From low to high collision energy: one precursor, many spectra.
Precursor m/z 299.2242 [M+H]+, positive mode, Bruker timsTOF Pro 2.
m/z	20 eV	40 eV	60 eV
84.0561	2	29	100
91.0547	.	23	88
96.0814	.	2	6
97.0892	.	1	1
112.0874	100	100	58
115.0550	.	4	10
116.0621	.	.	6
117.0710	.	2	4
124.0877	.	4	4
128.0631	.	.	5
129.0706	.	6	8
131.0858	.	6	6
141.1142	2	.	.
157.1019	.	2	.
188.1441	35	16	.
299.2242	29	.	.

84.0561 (C3H6N3+) becomes the base peak at high energy, while 112.0874 (C5H10N3+) holds that role at low energy.
- Which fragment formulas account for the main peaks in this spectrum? 188.1441 C13H18N+, 112.0874 C5H10N3+, 91.0547 C7H7+, 84.0561 C3H6N3+
- Molecular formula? C18H26N4
- Compound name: 2-benzyl-N-[(4-ethyl-5-methyl-4H-1,2,4-triazol-3-yl)methyl]cyclopentan-1-amine
- SMILES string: Cc1nnc(CNC2CCCC2Cc2ccccc2)n1CC
